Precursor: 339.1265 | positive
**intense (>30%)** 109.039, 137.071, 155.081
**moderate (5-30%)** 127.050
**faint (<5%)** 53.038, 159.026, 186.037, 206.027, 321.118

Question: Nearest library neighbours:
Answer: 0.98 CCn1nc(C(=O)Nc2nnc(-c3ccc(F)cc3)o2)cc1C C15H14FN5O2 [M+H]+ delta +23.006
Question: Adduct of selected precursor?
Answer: [M+H]+
Question: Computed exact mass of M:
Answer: 338.1201
Question: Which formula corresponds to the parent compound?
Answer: C18H18N4OS
Question: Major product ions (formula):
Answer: 137.071 C7H9N2O+; 109.039 C5H5N2O+
Question: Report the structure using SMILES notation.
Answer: CCn1nc(C(=O)Nc2nc3c(s2)CCc2ccccc2-3)cc1C
Question: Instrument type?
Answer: Orbitrap ID-X
Question: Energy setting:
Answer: NCE 60
